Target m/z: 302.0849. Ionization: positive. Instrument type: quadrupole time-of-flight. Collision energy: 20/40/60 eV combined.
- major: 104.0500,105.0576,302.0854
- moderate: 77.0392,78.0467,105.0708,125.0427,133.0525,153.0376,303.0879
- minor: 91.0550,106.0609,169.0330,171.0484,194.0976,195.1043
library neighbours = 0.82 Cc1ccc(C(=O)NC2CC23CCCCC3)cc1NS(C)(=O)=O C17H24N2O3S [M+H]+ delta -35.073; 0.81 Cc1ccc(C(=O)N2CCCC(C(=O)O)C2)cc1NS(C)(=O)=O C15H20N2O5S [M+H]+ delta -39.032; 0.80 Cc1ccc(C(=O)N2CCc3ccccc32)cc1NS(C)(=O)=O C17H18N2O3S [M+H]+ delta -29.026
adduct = [M+H-CH3OH]+
neutral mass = 333.1035
candidate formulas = C17H19NO4S (+1.1 ppm), C12H19F4NO3S (+5.0 ppm), C8H24N5O3PS2 (-5.9 ppm), C11H24ClNO6S (+7.7 ppm); 66 CHNOPSFCl formulas within 10 ppm
formula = C17H19NO4S
fragments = 153.0376 C8H9OS+, 133.0525 C8H7NO+, 105.0708 C8H9+, 105.0576 C7H7N+, 104.0500 C7H6N+
rdbe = 9
smiles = COC(=O)c1ccc(C)c(NS(=O)(=O)c2ccc(C)cc2C)c1
